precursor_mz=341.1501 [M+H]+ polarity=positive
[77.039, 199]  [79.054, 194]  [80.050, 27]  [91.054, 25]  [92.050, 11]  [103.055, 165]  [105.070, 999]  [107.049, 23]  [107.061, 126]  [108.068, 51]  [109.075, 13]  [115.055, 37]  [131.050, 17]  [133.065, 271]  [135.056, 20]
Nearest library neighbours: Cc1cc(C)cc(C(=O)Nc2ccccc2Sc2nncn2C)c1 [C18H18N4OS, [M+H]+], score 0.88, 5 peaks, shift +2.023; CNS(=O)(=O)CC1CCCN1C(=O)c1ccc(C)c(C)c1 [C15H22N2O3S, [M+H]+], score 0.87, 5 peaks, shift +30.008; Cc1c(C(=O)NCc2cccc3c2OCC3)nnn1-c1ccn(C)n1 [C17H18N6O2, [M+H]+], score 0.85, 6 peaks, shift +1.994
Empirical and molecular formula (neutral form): C19H20N2O4
Composition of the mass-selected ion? C19H21N2O4+
Q: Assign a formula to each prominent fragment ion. 133.065 C9H9O+; 105.070 C8H9+; 77.039 C6H5+
Groups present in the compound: amide; carbamate; benzene ring
SMILES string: CCOC(=O)Nc1ccc(NC(=O)C2CCOc3ccccc32)cc1
Which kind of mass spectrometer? Bruker timsTOF Pro 2
Energy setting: 60 eV
CCS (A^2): 188.2
